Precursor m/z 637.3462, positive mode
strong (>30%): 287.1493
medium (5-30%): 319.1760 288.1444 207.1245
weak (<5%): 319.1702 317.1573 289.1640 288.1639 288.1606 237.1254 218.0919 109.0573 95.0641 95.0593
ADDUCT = [2M+H]+
NEUTRAL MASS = 318.1692
FORMULA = C16H22N4O3
FRAGMENTS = 319.1760 C16H23N4O3+, 207.1245 C10H15N4O+
SMILES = COCc1ccc(C2CCCN2C(=O)NCc2cnn(C)c2)o1
INSTRUMENT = Bruker timsTOF Pro 2
COLLISION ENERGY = 20 eV
CCS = 242.9
